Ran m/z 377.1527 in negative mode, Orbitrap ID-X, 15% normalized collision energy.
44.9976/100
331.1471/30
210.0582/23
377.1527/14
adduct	[M+HCOO]-
neutral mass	332.1558
candidate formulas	C15H28ClF3S (-2.2 ppm), C18H24N2O2S (-4.1 ppm), C12H23F3N2O5 (-4.2 ppm); 27 CHNOPSFCl formulas within 5 ppm
formula	C18H24N2O2S
fragments	331.1471 C18H23N2O2S-, 210.0582 C10H12NO2S-
smiles	Cc1ccc(NC(=O)NCCC(CCO)c2cccs2)cc1C
